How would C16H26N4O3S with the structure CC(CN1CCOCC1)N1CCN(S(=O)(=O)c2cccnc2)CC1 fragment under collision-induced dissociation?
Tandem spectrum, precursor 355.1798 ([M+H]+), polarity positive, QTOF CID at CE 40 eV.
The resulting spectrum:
72.0809	22
82.0650	21
84.0808	106
86.0599	20
97.0764	73
98.0964	42
111.0921	32
123.0923	28
125.1077	59
126.1156	252
128.1074	999
268.1118	188
